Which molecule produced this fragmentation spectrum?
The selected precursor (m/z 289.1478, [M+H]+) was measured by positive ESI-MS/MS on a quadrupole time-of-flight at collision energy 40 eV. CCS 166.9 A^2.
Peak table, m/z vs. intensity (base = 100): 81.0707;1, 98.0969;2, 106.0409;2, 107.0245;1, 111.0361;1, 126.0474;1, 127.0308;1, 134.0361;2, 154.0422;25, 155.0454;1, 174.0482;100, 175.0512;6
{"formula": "C12H18F2N4O2", "smiles": "CC(C)(O)C1CN(C(=O)Nc2ccn(CC(F)F)n2)C1"}
